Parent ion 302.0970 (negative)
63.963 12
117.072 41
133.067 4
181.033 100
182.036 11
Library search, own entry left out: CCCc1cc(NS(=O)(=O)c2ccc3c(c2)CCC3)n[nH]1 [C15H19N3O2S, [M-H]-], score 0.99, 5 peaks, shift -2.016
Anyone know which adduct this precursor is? [M-H]-
Based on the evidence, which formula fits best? C15H17N3O2S
Name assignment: 3-cyclopropyl-5-[(2,3-dihydro-1H-indene-5-sulfonyl)methyl]-1H-1,2,4-triazole
Connectivity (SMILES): O=S(=O)(Cc1nc(C2CC2)n[nH]1)c1ccc2c(c1)CCC2
Instrument: Bruker timsTOF Pro 2
Energy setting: 40 eV
Collision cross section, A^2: 167.5
